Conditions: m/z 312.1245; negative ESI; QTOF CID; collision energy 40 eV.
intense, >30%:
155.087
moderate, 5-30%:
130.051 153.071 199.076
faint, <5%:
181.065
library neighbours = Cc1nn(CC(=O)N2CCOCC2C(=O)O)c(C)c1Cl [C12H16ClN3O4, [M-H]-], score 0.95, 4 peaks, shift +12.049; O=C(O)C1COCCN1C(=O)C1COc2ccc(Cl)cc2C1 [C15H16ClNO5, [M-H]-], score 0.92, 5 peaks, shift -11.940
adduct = [M-H]-
neutral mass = 313.1314
candidate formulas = C18H19NO4 (+1.2 ppm), C12H28NO2PS2 (+6.0 ppm), C11H16FN7O3 (+6.1 ppm), C8H18ClF2N9 (-7.7 ppm), C15H23NO4S (-9.6 ppm); 37 CHNOPSFCl formulas within 10 ppm
formula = C18H19NO4
fragments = 155.087 C12H11-, 153.071 C12H9-, 130.051 C5H8NO3-
smiles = O=C(O)C1COCCN1C(=O)CCc1ccc2ccccc2c1
